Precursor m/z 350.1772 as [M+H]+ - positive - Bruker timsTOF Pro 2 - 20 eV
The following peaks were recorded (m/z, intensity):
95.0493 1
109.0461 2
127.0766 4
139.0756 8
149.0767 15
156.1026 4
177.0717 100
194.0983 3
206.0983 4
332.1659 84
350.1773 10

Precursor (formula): C19H25FNO4+. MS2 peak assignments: 332.1659 C19H23FNO3+, 206.0983 C12H13FNO+, 177.0717 C11H10FO+, 149.0767 C10H10F+, 139.0756 C8H11O2+. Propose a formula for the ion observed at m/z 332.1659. C19H23FNO3+. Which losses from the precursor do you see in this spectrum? H2O (water) to 332.1659. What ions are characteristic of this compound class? 109.0461 = fluorobenzyl. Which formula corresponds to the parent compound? C19H24FNO4. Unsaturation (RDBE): 8. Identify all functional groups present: carboxylic acid, amide, benzene ring, aryl fluoride. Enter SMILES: O=C(O)C(CNC(=O)C1(Cc2ccccc2F)CC1)C1CCOCC1.
